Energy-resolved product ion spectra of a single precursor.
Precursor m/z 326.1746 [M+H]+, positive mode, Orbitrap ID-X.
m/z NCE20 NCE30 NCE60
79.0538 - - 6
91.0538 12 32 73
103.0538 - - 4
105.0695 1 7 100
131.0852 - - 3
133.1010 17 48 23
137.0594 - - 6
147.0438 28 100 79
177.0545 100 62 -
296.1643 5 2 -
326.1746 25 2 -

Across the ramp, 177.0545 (C10H9O3+) is the base peak at the low end and 105.0695 (C8H9+) at the high end.
1. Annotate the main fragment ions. 177.0545 C10H9O3+; 147.0438 C9H7O2+; 133.1010 C10H13+; 105.0695 C8H9+; 91.0538 C7H7+
2. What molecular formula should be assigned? C20H23NO3
3. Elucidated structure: c1cc(CCNC(=O)c2ccc(C3(O)COC3)cc2)ccc1CC
